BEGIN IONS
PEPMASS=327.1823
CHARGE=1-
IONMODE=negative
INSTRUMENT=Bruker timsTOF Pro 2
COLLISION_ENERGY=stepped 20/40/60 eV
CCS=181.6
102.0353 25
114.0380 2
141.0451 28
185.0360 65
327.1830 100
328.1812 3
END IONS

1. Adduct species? [M-H]-
2. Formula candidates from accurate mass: C18H24N4O2 (-1.1 ppm), C13H24F4N4O (+2.9 ppm), C11H29FN6S2 (+5.1 ppm), C16H23F3N4 (+6.4 ppm); 29 CHNOPSFCl formulas within 10 ppm
3. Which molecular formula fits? C18H24N4O2
4. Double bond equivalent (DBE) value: 9
5. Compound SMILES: CCN1CCC(N(C)C(=O)CNC(=O)c2ccc(C#N)cc2)CC1
